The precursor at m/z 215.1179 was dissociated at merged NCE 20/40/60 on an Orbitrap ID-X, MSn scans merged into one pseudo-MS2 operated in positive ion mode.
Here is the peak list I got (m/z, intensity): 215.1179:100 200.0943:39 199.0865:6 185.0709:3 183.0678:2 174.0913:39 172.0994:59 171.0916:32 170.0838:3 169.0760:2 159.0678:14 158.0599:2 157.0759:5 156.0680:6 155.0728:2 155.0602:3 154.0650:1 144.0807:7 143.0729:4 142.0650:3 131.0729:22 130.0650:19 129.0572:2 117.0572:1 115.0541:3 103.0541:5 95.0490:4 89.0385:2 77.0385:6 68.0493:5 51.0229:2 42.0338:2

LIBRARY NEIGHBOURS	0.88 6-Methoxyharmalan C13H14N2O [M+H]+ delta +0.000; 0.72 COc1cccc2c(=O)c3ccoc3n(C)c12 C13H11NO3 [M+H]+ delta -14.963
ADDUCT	[M+H]+
NEUTRAL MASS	214.1106
FORMULA	C13H14N2O
NEUTRAL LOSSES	CH3 (a methyl radical) to 200.0943, C2H3N (acetonitrile) to 174.0913
CLASS	Harmala alkaloids
NP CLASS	Alkaloids; Tryptophan alkaloids; Carboline alkaloids
SMILES	COc1ccc2c3c([nH]c2c1)C(C)=NCC3
NAME	harmaline
REPORTED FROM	Peganum harmala, Banisteriopsis caapi, Passiflora incarnata and others
